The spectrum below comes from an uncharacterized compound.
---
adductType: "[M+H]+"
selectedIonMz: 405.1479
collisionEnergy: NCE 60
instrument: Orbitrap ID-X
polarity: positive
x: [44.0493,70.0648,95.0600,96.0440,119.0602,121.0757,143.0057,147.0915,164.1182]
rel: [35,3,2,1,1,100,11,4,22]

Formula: C20H22ClFN4O2
Smiles: C(C(=O)NC(C)C(=O)N1CCN(c2ccccn2)CC1)c1c(F)cccc1Cl
Name: 2-(2-CHLORO-6-FLUOROPHENYL)-N-{1-OXO-1-[4-(PYRIDIN-2-YL)PIPERAZIN-1-YL]PROPAN-2-YL}ACETAMIDE
